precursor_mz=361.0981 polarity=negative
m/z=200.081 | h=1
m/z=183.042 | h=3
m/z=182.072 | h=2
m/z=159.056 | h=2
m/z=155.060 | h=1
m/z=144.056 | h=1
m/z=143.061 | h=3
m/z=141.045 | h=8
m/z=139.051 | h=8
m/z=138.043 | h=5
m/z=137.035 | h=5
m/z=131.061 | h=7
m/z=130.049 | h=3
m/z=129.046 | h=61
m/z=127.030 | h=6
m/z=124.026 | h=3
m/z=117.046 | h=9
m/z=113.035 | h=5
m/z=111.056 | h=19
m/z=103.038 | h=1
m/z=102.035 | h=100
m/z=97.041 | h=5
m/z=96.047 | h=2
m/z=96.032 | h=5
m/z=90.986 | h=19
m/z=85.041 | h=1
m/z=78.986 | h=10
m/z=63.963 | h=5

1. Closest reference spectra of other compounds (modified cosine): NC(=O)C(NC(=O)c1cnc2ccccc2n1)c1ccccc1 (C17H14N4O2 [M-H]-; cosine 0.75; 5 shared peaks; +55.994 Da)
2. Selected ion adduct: [M-H]-
3. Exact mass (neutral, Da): 362.1049
4. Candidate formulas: C16H16ClFN6O (-1.2 ppm), C16H18N4O4S (+1.4 ppm), C17H19F4O2P (-1.4 ppm), C15H21Cl2FN4O (-6.3 ppm); 114 CHNOPSFCl formulas within 10 ppm
5. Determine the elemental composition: C16H18N4O4S
6. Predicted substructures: amide, sulfone, benzene ring
7. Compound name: N-[1-(1,1-dioxo-1lambda6-thiomorpholin-4-yl)-1-oxopropan-2-yl]quinoxaline-2-carboxamide
8. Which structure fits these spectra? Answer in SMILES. CC(NC(=O)c1cnc2ccccc2n1)C(=O)N1CCS(=O)(=O)CC1
9. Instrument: Bruker timsTOF Pro 2
10. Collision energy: 60 eV
11. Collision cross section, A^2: 182.1
